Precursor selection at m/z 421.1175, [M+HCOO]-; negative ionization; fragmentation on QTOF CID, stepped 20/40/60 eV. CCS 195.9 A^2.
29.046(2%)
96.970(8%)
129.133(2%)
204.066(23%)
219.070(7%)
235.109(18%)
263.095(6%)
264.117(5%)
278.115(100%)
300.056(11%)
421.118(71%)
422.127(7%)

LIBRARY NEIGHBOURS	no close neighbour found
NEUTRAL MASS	376.1205
FORMULA	C17H20N4O4S
FRAGMENTS	278.115 C13H16N3O4-; 235.109 C12H15N2O3-
RDBE	10
SMILES	COc1cc(C(=O)N2CCC(NC(N)=O)C2)ccc1OCc1cscn1
